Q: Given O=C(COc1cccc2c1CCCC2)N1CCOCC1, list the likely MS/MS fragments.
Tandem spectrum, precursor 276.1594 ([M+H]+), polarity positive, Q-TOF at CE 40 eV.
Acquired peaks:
ions = [(86.060, 12), (87.068, 5), (88.076, 8), (91.054, 23), (100.076, 50), (105.070, 12), (107.049, 10), (119.049, 10), (120.057, 13), (121.064, 7), (131.049, 6), (131.086, 6), (133.064, 5), (133.101, 8), (146.073, 22), (148.089, 6), (161.097, 100)]
